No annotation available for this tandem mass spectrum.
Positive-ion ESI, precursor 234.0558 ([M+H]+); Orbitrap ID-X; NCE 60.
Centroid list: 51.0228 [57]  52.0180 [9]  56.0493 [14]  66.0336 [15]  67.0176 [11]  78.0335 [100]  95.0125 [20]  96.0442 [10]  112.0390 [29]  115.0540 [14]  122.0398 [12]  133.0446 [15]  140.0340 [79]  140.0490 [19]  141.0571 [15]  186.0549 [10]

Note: [M+H]+ assumed; M = 234.0558 - 1.0073 = 233.0485 Da.
Only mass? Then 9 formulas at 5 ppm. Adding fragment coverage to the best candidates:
C10H10F3NS -0.3 ppm, 73%
C12H8FNO3 -1.3 ppm, 100%
C7H9ClFN5O +2.4 ppm, 67%
C6H9FN5O2P +3.2 ppm, 82%
C15H7NO2 +3.6 ppm, 75%
Selected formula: C12H8FNO3 (error -1.3 ppm, RDBE 9).
Main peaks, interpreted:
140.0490 C10H6N+, loss of C2H3FO3
140.0340 C6H6NO3+, loss of C6H3F
112.0390 C5H6NO2+, loss of C7H3FO
78.0335 C5H4N+, loss of C7H5FO3
66.0336 C4H4N+, loss of C8H5FO3
Annotated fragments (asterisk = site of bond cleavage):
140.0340 *Oc1ccc(C(=O)O)cn1
78.0335 *c1ccc(*)nc1
We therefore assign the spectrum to O=C(O)c1ccc(Oc2ccccc2F)nc1, a compound of formula C12H8FNO3.
